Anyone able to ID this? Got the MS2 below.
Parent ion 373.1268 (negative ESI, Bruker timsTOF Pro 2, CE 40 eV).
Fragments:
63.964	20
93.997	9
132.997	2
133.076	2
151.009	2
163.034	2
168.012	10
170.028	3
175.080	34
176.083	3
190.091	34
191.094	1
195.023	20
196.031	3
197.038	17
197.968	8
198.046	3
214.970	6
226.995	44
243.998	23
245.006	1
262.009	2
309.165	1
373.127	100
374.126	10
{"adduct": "[M-H]-", "formula": "C16H26N2O4S2", "smiles": "CNS(=O)(=O)c1cccc(CNS(=O)(=O)CC2(C)CCCCC2)c1", "name": "N-methyl-3-{[(1-methylcyclohexyl)methanesulfonamido]methyl}benzene-1-sulfonamide"}
